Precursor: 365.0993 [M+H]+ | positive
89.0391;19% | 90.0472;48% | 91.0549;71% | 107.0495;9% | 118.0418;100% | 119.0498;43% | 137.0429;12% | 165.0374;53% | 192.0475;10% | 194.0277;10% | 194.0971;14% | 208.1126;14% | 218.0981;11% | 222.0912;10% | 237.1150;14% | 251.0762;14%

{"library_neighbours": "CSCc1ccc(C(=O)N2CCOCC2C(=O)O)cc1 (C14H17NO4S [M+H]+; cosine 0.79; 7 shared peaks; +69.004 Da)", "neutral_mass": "364.0915", "candidate_formulas": "C10H22Cl2N4O6 (+1.1 ppm), C17H20N2O3S2 (+1.3 ppm), C9H17Cl2F3N8 (+4.1 ppm), C9H16F4N6O3S (-5.6 ppm), C12H10F2N10O2 (-9.9 ppm); 139 CHNOPSFCl formulas within 10 ppm", "formula": "C17H20N2O3S2", "diagnostic_ions": "91.0549 = benzyl/tropylium", "smiles": "CSCc1ccc(C(=O)Nc2cc(S(N)(=O)=O)cc(C)c2C)cc1", "instrument": "Bruker timsTOF Pro 2", "collision_energy": "60 eV", "ccs": "196.3"}
